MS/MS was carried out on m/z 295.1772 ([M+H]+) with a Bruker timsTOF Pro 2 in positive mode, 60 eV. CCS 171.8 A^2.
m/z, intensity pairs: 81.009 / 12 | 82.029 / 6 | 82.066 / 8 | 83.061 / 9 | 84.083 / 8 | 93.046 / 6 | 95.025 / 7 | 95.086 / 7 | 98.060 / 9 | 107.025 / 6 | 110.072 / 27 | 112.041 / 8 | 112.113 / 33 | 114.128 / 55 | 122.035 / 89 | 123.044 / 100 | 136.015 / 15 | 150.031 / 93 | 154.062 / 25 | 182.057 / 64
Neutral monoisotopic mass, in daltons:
294.1692
Precursor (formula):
C14H23N4O3+
Which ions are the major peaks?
182.057 C7H8N3O3+; 154.062 C6H8N3O2+; 150.031 C6H4N3O2+; 136.015 C5H2N3O2+; 122.035 C5H4N3O+; 114.128 C7H16N+; 112.113 C7H14N+; 110.072 C5H8N3+
Identify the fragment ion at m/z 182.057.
C7H8N3O3+
Product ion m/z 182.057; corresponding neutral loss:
C7H15N
What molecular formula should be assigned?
C14H22N4O3
RDBE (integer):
6
Detected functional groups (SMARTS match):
ester, methoxy, urea, pyrazole, long alkyl chain
Compound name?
methyl 3-[(azocane-1-carbonyl)amino]-1-methyl-1H-pyrazole-5-carboxylate
Write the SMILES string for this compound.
COC(=O)c1cc(NC(=O)N2CCCCCCC2)nn1C
